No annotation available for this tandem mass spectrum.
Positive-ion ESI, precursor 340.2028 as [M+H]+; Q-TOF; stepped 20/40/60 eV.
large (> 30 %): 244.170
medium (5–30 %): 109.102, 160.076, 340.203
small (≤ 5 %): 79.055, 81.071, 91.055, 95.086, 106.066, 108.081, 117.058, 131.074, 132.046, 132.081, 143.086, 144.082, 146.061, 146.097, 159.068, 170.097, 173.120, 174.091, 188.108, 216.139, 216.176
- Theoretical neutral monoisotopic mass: 339.1947
- Predicted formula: C20H25N3O2
- Annotation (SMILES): c1(Cn2cccnc2=O)cccc(NC(=O)C2(CC(C)C)CCC2)c1
